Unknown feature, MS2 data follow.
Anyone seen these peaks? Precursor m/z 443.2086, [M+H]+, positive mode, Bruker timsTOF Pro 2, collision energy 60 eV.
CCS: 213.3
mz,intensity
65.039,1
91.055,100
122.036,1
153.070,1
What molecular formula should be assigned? C26H26N4O3. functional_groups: amide; methoxy; benzene ring; pyridine; piperidine. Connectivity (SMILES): COc1cc(C(=O)N2CCC(c3nnc4ccccn34)CC2)ccc1OCc1ccccc1. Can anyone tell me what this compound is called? 1-[4-(benzyloxy)-3-methoxybenzoyl]-4-{[1,2,4]triazolo[4,3-a]pyridin-3-yl}piperidine.
